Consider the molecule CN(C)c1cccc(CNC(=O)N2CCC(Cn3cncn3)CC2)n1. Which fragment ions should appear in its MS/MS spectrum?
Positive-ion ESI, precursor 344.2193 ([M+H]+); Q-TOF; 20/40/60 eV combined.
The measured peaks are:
# >30%
135.092, 178.099
# 5-30%
94.066, 106.066, 344.220
# <5%
120.069
Collision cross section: 174.0
